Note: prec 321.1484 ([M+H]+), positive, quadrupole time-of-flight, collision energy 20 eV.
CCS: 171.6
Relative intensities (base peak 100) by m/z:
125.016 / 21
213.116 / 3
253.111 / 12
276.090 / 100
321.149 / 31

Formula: C16H21ClN4O
Name: N-[(4-chlorophenyl)methyl]-N-[2-(dimethylamino)ethyl]-2-(1H-pyrazol-1-yl)acetamide
Smiles: CN(C)CCN(Cc1ccc(Cl)cc1)C(=O)Cn1cccn1
